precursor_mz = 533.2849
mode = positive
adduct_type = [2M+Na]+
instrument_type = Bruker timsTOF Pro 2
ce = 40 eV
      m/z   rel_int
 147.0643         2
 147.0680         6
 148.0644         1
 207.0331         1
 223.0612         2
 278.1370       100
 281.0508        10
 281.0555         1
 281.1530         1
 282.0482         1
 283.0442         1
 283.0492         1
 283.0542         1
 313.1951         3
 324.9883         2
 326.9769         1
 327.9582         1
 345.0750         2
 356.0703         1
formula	C13H21NO4
smiles	O=C(O)C1CCCN1C(=O)CCC1CCCOC1
